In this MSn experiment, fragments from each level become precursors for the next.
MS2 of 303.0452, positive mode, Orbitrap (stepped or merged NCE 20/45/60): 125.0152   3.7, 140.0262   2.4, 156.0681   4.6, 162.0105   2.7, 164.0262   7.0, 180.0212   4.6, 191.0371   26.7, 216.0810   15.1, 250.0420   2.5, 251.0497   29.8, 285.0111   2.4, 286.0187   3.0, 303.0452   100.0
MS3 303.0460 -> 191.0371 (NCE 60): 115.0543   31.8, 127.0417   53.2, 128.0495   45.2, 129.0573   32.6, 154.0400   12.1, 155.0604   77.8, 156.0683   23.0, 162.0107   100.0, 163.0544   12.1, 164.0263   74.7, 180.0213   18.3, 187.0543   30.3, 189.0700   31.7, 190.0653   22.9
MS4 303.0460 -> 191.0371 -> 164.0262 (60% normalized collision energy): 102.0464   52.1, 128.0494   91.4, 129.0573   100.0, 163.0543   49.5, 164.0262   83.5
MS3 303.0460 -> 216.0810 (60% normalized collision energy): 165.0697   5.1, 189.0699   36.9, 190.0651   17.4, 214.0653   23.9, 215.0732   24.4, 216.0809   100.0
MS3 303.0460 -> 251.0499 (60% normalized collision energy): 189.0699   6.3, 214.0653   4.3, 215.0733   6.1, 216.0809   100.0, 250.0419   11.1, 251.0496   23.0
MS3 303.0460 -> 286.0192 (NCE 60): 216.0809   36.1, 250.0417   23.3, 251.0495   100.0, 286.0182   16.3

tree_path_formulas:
C16H13Cl2N2+ -(C6H5Cl)-> C10H8ClN2+ -(CHN)-> C9H7ClN+
C16H13Cl2N2+ -(Cl2H3N)-> C16H10N+
C16H13Cl2N2+ -(ClH3N)-> C16H10ClN+
C16H13Cl2N2+ -(H3N)-> C16H10Cl2N+
1. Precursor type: [M+H]+
2. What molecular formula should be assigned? C16H12Cl2N2
3. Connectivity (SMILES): Nc1nc2cc(Cl)ccc2cc1Cc1ccc(Cl)cc1
